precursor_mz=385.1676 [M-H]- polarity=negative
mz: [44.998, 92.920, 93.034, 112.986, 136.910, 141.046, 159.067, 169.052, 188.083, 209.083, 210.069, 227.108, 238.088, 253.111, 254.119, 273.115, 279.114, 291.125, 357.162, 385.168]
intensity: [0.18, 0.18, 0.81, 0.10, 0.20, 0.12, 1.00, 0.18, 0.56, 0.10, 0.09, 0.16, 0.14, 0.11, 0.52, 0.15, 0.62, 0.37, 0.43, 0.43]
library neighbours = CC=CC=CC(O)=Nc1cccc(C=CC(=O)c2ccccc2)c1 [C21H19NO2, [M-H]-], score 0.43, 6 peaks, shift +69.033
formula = C23H22N4O2
fragments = 357.162 C23H21N2O2-, 279.114 C17H15N2O2-, 188.083 C10H10N3O-, 159.067 C8H7N4-, 93.034 C6H5O-
smiles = CC1(C)CC(=O)C2=C(C1)Nc1nc(-c3ccccc3)nn1C2c1cccc(O)c1
instrument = Orbitrap ID-X
collision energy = NCE 60%
